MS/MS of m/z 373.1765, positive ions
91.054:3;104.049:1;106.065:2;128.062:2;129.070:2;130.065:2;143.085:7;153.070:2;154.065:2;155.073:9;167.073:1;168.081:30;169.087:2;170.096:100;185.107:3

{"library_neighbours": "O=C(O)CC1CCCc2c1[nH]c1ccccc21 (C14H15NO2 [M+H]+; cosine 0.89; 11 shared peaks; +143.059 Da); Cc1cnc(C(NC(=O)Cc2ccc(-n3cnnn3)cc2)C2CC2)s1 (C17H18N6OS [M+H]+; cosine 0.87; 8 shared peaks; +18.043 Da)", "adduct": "[M+H]+", "formula": "C21H20N6O", "smiles": "O=C(NC1CCCc2c1[nH]c1ccccc21)C(c1ccccc1)n1cnnn1", "instrument": "Orbitrap ID-X", "collision_energy": "NCE 60"}
